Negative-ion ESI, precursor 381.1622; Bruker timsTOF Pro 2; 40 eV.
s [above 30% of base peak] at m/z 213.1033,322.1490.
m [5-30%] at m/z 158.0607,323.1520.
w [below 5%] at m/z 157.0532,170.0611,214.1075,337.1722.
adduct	[M-H]-
formula	C22H23FN2O3
precursor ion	C22H22FN2O3-
rdbe	12
groups	carboxylic acid, methoxy, tertiary amine, benzene ring, indole, piperidine, aryl fluoride
smiles	COc1ccc2[nH]cc(C3CCN(Cc4ccc(C(=O)O)cc4F)CC3)c2c1
